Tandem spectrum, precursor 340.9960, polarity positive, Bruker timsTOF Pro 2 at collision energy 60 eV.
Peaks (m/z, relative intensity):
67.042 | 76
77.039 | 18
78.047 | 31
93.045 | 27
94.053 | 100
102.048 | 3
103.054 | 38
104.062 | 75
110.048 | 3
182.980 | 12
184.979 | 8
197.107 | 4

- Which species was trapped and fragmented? [M+H]+
- Which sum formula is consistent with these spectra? C13H13BrN2O2S
- Annotated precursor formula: C13H14BrN2O2S+
- For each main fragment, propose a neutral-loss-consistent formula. 182.980 C8H8Br+; 104.062 C8H8+; 103.054 C8H7+; 94.053 C5H6N2+; 93.045 C5H5N2+; 77.039 C6H5+
- What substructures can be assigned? sulfonamide; benzene ring; pyridine; aryl bromide
- Title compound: 4-bromo-2,5-dimethyl-N-(pyridin-4-yl)benzene-1-sulfonamide
- Any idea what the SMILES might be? Cc1cc(S(=O)(=O)Nc2ccncc2)c(C)cc1Br
